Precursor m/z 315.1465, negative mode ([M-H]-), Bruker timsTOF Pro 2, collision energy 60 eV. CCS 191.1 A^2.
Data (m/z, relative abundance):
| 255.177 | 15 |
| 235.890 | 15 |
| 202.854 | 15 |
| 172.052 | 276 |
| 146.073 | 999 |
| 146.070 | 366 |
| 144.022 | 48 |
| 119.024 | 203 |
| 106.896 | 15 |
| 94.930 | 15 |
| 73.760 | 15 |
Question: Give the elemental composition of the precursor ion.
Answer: C16H19N4O3-
Question: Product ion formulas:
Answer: 172.052 C9H6N3O-; 146.073 C8H8N3-; 146.070 C5H10N2O3-; 119.024 C6H3N2O-
Question: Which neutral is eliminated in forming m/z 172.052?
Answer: C7H13NO2
Question: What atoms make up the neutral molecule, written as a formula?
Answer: C16H20N4O3
Question: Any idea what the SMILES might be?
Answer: C1CCCC(O)C(=O)N1CC(=O)Nc1ccc2nc(C)cn2c1
